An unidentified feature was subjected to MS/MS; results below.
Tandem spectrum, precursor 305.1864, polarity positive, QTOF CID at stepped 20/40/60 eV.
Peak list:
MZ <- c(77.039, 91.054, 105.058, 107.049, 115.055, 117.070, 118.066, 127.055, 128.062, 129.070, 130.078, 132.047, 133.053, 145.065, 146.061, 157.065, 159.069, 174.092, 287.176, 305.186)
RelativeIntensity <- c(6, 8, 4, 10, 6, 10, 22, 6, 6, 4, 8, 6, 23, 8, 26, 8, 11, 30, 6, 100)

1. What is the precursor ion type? [M+H]+
2. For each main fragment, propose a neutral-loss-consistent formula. 174.092 C11H12NO+; 159.069 C10H9NO+; 146.061 C9H8NO+; 133.053 C8H7NO+; 118.066 C8H8N+
3. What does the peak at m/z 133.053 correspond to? C8H7NO+
4. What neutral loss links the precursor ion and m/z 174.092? C6H13NO2
5. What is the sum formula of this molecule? C17H24N2O3
6. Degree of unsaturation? 7
7. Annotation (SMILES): c1(CN2CC(OC)CC2CO)cccc(OCCCC#N)c1
